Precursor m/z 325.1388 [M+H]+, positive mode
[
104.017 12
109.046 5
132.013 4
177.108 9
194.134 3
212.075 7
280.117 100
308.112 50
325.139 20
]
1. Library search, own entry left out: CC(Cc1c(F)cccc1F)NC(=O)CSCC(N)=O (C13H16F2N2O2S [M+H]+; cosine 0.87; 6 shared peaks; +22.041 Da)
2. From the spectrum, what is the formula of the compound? C16H21FN2O2S
3. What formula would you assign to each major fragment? 308.112 C16H19FNO2S+; 280.117 C15H19FNOS+; 212.075 C10H14NO2S+; 177.108 C12H14F+; 132.013 C4H6NO2S+; 109.046 C7H6F+; 104.017 C3H6NOS+
4. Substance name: 2-[(carbamoylmethyl)sulfanyl]-N-{[1-(4-fluorophenyl)cyclopentyl]methyl}acetamide
5. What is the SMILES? NC(=O)CSCC(=O)NCC1(c2ccc(F)cc2)CCCC1
6. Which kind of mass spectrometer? Bruker timsTOF Pro 2
7. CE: 20 eV
8. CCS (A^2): 176.4
